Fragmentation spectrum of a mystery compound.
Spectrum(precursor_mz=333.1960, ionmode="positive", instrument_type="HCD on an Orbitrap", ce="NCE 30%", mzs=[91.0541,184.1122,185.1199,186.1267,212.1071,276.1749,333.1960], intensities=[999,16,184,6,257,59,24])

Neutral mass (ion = [M+H]+): 333.1960 - 1.0073 = 332.1887 Da.
Within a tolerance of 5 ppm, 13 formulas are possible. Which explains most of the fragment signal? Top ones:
C22H24N2O -0.4 ppm, 100%
C12H22F2N8O +0.8 ppm, 100%
C14H26ClFN6 -1.3 ppm, 95%
C19H25FN2O2 -3.9 ppm, 96%
C15H21FN8 +4.2 ppm, 83%
Parsimony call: C22H24N2O (-0.4 ppm, RDBE 12) beats C12H22F2N8O, which covers the fragments equally but needs more heteroatom kinds.
Fragment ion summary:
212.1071 C14H14NO+, loss of C8H11N
185.1199 C13H15N+, loss of C9H10NO
91.0541 C7H7+, loss of C15H18N2O; benzyl/tropylium
Fragment-to-structure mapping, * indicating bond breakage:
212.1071 *C(=O)c1cc(-c2ccc(C)c(C)c2)[nH]c1C
185.1199 *c1cc(-c2ccc(C)c(C)c2)[nH]c1C
91.0541 *Cc1ccccc1
Solution: N-benzyl-5-(3,4-dimethylphenyl)-N,2-dimethyl-1H-pyrrole-3-carboxamide (C22H24N2O), SMILES Cc1ccc(-c2cc(C(=O)N(C)Cc3ccccc3)c(C)[nH]2)cc1C.
